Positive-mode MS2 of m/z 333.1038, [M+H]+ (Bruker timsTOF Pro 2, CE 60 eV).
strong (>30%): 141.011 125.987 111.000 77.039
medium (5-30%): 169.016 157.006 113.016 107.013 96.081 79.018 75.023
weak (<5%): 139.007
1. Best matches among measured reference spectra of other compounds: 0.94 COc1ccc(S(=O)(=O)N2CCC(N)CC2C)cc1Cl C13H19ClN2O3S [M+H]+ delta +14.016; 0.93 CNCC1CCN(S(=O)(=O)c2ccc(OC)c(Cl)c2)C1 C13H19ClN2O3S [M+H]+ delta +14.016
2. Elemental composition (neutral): C14H21ClN2O3S
3. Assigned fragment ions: 141.011 C7H6ClO+; 113.016 C6H6Cl+; 96.081 C6H10N+; 77.039 C6H5+; 75.023 C6H3+
4. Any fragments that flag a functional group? 77.039 = phenyl
5. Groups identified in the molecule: methoxy, primary amine, sulfonamide, benzene ring, piperidine, aryl chloride
6. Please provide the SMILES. COc1ccc(S(=O)(=O)N2CCCC(C(C)N)C2)cc1Cl
